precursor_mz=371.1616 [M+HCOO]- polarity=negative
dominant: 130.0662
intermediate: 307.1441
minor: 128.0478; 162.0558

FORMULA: C19H22N2O3
FRAGMENTS: 307.1441 C19H19N2O2-, 162.0558 C9H8NO2-, 130.0662 C9H8N-
SMILES: COc1cccc(CCNC(=O)NC2c3ccccc3CC2O)c1
INSTRUMENT: Bruker timsTOF Pro 2
COLLISION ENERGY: 40 eV
CCS: 186.7
